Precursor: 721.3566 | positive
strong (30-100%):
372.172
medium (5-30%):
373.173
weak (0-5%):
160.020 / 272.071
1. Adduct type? [2M+Na]+
2. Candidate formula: C18H27N3O2S
3. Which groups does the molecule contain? amide; tertiary amine; piperazine; thiophene
4. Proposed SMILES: CN1CCN(C(=O)C2(NC(=O)CCc3ccsc3)CCCC2)CC1
5. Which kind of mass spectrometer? Bruker timsTOF Pro 2
6. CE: 60 eV
7. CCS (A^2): 266.8
